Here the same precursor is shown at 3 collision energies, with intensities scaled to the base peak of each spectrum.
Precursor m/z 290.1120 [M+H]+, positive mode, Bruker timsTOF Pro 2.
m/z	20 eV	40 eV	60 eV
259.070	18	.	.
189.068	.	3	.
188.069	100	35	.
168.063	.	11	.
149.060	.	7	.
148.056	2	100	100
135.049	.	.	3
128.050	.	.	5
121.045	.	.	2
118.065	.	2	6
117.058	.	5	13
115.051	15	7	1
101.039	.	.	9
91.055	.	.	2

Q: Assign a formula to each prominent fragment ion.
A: 259.070 C11H10F3N2O2+, 188.069 C9H9F3N+, 117.058 C8H7N+, 115.051 C4H7N2O2+
Q: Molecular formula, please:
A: C12H14F3N3O2
Q: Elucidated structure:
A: CNC(=O)NC(=O)CNc1ccccc1CC(F)(F)F
